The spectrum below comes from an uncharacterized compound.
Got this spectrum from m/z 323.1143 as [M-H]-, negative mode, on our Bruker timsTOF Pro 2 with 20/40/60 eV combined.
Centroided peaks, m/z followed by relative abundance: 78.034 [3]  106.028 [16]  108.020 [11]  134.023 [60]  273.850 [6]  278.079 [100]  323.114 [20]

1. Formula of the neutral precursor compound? C17H16N4O3
2. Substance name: N-[4-(2-hydroxyethoxy)phenyl]-4-(4H-1,2,4-triazol-4-yl)benzamide
3. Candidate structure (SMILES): c1cc(OCCO)ccc1NC(=O)c1ccc(-n2cnnc2)cc1
